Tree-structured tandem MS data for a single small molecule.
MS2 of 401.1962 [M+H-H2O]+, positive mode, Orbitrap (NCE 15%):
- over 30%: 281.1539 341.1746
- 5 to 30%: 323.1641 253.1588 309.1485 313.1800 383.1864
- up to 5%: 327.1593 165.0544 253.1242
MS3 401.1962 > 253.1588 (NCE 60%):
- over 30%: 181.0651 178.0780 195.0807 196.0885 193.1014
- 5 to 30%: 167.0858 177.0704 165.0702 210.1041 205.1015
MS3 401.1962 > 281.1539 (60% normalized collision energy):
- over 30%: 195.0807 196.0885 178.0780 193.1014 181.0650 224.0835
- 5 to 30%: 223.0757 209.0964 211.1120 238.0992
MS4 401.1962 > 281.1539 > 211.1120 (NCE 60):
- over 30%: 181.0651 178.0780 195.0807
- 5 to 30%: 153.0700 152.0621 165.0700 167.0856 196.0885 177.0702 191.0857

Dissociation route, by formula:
C23H29O6+ -(C5H8O5)-> C18H21O+
C23H29O6+ -(C4H8O4)-> C19H21O2+ -(C4H6O)-> C15H15O+
Candidate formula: C23H30O7
Classification: Prenol lipids / Diterpenoids
Predicted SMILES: COC(=O)C1(C)CCC(=O)C2(C)c3c(O)cc(C(C)C)cc3C(O)C(OC(C)=O)C12
